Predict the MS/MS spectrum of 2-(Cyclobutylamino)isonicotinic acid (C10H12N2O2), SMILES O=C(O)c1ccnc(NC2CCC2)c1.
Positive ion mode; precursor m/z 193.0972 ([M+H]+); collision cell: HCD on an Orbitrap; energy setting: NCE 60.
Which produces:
53.0383   76; 55.0540   999; 66.0335   93; 69.0695   41; 79.0287   47; 96.0439   32; 105.0445   21; 107.0599   20; 139.0499   101; 151.0498   61
